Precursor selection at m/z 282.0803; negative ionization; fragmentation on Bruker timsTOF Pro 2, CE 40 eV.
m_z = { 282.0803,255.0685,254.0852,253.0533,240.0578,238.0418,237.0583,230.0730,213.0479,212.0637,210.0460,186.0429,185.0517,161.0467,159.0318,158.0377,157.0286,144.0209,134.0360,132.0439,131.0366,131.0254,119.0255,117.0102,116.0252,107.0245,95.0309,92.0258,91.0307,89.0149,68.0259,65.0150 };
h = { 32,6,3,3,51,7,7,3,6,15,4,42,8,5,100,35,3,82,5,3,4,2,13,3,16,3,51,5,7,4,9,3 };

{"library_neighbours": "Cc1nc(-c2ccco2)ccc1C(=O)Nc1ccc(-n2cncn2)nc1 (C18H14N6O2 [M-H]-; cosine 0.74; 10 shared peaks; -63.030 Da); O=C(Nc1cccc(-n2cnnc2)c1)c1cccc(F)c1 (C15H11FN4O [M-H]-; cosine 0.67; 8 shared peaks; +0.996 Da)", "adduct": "[M-H]-", "neutral_mass": "283.0869", "candidate_formulas": "C13H17NO4S (-0.9 ppm), C14H10FN5O (+2.3 ppm), C10H15F2NO6 (+2.9 ppm), C13H15ClFN3O (-4.2 ppm), C14H13N5S (-5.6 ppm); 27 CHNOPSFCl formulas within 10 ppm", "formula": "C14H10FN5O", "precursor_ion": "C14H9FN5O-", "rdbe": "12", "smiles": "O=C(Nc1ccc(-n2cncn2)nc1)c1ccc(F)cc1"}
